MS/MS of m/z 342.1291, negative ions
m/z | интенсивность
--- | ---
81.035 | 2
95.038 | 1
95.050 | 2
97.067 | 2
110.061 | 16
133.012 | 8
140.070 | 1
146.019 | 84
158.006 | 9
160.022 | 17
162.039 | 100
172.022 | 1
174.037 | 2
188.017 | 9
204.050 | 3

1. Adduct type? [M-H]-
2. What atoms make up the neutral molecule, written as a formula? C18H21N3O2S
3. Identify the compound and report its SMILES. c1c(CNC(=O)C2CC(C)CC(=O)N2)cccc1-c1csc(C)n1
4. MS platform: Bruker timsTOF Pro 2
5. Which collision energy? 60 eV
